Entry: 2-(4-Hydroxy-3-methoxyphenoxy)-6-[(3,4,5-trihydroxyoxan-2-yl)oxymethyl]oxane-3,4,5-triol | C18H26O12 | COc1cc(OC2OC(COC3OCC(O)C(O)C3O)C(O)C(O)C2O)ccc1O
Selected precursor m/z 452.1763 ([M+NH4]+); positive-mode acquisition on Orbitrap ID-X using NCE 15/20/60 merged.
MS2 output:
over 30%:
57.033 [C3H5O+], 73.028 [C3H5O2+], 109.028 [C6H5O2+], 115.039 [C5H7O3+], 141.055 [C7H9O3+]
5 to 30%:
69.033 [C4H5O+], 85.028 [C4H5O2+], 267.086 [C13H15O6+]
